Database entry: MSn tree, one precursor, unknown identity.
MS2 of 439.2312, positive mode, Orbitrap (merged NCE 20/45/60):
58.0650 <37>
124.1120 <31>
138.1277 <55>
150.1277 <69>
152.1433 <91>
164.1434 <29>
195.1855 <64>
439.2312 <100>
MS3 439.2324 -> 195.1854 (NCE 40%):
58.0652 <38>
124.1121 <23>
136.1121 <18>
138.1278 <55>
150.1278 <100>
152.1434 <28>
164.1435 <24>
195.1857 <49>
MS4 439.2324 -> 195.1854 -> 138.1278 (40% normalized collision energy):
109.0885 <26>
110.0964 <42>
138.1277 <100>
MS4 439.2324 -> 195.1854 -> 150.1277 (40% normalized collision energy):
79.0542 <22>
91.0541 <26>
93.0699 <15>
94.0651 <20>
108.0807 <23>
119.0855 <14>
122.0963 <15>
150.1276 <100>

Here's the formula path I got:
C22H30F3N4O2+ -(C10H7F3N2O2)-> C12H23N2+ -(C3H7N)-> C9H16N+
C22H30F3N4O2+ -(C10H7F3N2O2)-> C12H23N2+ -(C2H7N)-> C10H16N+
Question: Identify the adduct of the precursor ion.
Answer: [M+H]+
Question: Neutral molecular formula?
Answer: C22H29F3N4O2
Question: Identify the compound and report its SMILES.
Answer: N1(C(C)C(=O)N2CC(=O)Nc3cc(C(F)(F)F)ccc32)CCCC2(CCN(C)CC2)C1
